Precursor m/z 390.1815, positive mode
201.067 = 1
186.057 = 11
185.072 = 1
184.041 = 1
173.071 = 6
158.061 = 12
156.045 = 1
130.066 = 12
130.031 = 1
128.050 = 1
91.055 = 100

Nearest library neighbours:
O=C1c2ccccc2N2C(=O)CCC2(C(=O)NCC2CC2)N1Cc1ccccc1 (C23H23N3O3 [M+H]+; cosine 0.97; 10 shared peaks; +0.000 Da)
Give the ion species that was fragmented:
[M+H]+
Based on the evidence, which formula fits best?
C23H23N3O3
Please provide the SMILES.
C=C(C)CNC(=O)C12CCC(=O)N1c1ccccc1C(=O)N2Cc1ccccc1
Instrument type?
Bruker timsTOF Pro 2
Energy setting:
60 eV
Collision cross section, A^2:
188.8
